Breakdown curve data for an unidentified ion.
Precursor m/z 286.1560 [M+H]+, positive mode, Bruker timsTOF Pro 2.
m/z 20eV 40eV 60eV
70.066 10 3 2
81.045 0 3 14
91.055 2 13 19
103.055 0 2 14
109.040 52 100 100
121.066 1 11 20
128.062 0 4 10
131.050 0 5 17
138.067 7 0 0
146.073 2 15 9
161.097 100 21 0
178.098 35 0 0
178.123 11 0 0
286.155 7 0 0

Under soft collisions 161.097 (C11H13O+) leads; under hard collisions 109.040 (C5H5N2O+) leads.
What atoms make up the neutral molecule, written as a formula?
C16H19N3O2
Q: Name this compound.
4-[2-(4-methoxyphenyl)pyrrolidine-1-carbonyl]-5-methyl-1H-imidazole
SMILES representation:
COc1ccc(C2CCCN2C(=O)c2nc[nH]c2C)cc1
